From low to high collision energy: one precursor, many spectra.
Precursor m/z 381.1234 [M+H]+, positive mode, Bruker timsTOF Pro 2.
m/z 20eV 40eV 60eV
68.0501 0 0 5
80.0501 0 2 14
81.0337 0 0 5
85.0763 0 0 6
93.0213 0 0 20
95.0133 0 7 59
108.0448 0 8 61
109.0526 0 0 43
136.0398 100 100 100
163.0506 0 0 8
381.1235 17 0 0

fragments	136.0398 C7H6NO2+; 108.0448 C6H6NO+; 80.0501 C5H6N+
formula	C16H20N4O5S
smiles	COc1ccc(C(=O)N2CCN(S(=O)(=O)c3c(C)noc3C)CC2)cn1
